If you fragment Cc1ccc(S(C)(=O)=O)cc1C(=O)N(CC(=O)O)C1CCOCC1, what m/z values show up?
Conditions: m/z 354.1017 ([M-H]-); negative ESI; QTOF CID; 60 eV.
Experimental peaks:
strong (>30%): 78.986 146.061 144.046
medium (5-30%): 146.024 160.040 63.963 145.053 154.009 208.007 210.024 229.109 106.042 216.102 169.034 192.012
weak (<5%): 187.099 215.094 245.105 223.031 230.118
